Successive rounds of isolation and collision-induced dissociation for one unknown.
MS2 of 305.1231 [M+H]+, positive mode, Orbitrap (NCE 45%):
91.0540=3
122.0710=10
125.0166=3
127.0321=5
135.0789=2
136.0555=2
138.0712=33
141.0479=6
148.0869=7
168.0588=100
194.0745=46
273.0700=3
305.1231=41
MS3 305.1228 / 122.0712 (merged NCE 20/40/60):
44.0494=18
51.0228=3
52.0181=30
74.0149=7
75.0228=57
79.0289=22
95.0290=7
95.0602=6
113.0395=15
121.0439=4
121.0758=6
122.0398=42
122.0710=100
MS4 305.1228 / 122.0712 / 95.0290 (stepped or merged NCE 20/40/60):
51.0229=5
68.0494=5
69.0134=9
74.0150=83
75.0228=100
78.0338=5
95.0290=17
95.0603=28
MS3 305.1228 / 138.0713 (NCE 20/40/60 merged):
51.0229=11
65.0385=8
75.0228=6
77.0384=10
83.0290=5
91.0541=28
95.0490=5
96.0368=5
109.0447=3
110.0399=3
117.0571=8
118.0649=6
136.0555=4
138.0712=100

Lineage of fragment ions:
C15H18FN4S+, minus C9H10FNS gives C6H8N3+
C15H18FN4S+, minus C7H9N3S gives C8H9FN+
{"formula": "C15H17FN4S", "smiles": "CSc1nccc(N2CCN(c3ccccc3F)CC2)n1"}
